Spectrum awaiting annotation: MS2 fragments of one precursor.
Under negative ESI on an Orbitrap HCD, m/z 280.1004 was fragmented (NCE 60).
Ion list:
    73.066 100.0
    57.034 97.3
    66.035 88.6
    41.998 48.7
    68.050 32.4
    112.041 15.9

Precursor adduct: [M-H]-
Which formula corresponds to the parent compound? C11H17F2NO5
Assigned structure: OC(=O)C1CC(OC(F)F)CN1C(=O)OC(C)(C)C
